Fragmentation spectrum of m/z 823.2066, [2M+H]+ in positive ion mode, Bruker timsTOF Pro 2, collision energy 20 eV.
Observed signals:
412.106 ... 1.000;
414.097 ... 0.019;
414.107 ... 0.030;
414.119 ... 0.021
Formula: C19H17N5O4S
